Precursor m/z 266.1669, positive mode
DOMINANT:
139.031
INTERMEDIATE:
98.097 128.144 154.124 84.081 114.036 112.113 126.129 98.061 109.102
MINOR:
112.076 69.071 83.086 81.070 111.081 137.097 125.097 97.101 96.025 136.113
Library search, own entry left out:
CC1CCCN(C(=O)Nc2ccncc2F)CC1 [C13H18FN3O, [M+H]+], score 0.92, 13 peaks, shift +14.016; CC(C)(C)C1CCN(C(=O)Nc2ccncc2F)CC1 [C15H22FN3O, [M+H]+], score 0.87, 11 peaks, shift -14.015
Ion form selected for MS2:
[M+H]+
Mass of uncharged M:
265.1590
What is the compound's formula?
C14H20FN3O
For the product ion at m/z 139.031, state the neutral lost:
C8H17N
Structure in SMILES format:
CCC1CCCN(C(=O)Nc2ccncc2F)CC1
Which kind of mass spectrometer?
Bruker timsTOF Pro 2
CE:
40 eV
CCS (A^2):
166.1
